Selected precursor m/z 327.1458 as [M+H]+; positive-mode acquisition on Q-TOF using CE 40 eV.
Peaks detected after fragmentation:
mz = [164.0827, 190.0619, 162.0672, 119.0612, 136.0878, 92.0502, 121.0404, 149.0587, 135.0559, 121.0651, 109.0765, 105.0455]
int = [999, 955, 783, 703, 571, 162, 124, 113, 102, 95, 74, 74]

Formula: C17H18N4O3
Groups: methoxy, urea, benzene ring, furan, pyrazole
Smiles: COc1cccc(CNC(=O)Nc2cc(-c3ccco3)nn2C)c1
